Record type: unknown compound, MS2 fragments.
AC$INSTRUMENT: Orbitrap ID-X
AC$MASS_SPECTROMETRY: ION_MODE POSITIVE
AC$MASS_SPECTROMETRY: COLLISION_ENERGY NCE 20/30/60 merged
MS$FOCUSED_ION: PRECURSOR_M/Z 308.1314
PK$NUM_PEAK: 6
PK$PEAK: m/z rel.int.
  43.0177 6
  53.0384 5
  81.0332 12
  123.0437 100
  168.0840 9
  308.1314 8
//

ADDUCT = [M+H]+
NEUTRAL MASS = 307.1242
FORMULA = C16H21NO3S
GROUPS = amide, alcohol, furan, thiophene
SMILES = Cc1cc(C(=O)NCCC(CCO)c2cccs2)c(C)o1
